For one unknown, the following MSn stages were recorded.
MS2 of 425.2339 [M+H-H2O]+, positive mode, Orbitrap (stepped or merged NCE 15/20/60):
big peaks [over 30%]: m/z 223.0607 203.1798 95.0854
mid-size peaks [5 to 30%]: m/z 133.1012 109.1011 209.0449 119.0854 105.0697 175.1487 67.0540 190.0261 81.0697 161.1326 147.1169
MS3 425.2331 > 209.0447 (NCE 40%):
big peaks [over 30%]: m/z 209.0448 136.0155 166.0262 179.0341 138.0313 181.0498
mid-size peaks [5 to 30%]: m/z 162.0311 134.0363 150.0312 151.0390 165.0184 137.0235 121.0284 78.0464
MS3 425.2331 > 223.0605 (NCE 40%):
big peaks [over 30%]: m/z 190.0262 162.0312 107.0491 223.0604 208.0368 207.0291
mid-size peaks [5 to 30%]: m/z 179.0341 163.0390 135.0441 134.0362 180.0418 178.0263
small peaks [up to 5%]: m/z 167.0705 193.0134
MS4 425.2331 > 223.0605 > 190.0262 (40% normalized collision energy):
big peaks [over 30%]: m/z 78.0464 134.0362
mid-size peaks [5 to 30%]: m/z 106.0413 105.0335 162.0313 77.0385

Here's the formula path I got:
C26H33O5+ -(C16H24)-> C10H9O5+
C26H33O5+ -(C15H22)-> C11H11O5+ -(CH5O)-> C10H6O4+
Give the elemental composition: C26H34O6
Which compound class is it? Phenylpropanoids and polyketides > Coumarins and derivatives
NP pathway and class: Shikimates and Phenylpropanoids > Coumarins > Simple coumarins
Can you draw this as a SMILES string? COc1cc2ccc(=O)oc2c(OC)c1OCC1C(C)=CCC2C(C)(C)C(O)CCC12C
